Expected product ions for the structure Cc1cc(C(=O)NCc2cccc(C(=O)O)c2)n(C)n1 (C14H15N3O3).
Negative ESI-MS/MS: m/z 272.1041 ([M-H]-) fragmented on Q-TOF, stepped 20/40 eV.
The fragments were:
138.0675: 100 | 228.1143: 91 | 272.1046: 90 | 213.0908: 45
95.0617: 43 | 104.0510: 26 | 132.0450: 7 | 176.0344: 3
Ion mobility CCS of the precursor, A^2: 177.0
